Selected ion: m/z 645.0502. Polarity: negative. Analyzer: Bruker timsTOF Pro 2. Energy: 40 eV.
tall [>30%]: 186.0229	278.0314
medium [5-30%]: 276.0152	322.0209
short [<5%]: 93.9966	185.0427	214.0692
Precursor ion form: [2M-H]-. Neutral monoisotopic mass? 323.0286. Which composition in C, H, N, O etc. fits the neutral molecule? C14H13NO4S2. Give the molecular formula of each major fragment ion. 322.0209 C14H12NO4S2-, 278.0314 C13H12NO2S2-, 93.9966 CH4NO2S-. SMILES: CNS(=O)(=O)c1ccc(Sc2ccccc2C(=O)O)cc1.
